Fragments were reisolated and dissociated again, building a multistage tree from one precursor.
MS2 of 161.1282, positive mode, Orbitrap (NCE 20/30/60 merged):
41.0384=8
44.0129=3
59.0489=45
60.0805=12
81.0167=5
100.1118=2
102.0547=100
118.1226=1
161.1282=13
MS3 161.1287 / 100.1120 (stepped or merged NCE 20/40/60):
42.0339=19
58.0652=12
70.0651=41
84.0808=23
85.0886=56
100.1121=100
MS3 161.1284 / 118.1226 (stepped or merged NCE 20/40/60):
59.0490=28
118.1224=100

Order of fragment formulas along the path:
C7H17N2O2+, minus CH3NO2 gives C6H14N+
C7H17N2O2+, minus CHNO gives C6H16NO+
{"adduct": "[M]+", "formula": "C7H17N2O2+", "class": "Organonitrogen compounds / Quaternary ammonium salts", "name": "bethanechol", "smiles": "CC(C[N+](C)(C)C)OC(N)=O"}
